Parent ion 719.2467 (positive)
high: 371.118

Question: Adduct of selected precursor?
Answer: [2M+Na]+
Question: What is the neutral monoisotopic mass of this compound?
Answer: 348.1285
Question: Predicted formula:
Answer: C18H18F2N2O3
Question: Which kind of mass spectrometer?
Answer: Bruker timsTOF Pro 2
Question: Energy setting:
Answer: 40 eV
Question: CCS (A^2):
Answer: 267.5
